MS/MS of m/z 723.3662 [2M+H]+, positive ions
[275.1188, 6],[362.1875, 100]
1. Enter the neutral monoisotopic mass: 361.1790
2. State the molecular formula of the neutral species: C22H23N3O2
3. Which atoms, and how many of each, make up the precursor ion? C44H47N6O4+
4. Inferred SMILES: Cc1cc(C(=O)N2CCOCC2)ccc1NCc1cnc2ccccc2c1
5. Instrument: Bruker timsTOF Pro 2
6. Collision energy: 20 eV
7. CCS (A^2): 263.1
